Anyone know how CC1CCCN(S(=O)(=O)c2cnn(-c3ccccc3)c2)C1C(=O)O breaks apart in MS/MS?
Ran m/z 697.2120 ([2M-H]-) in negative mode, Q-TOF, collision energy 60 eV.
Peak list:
# Dominant (> 30 %)
143.062 / 207.024
# Intermediate (5–30 %)
277.102
CCS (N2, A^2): 242.0
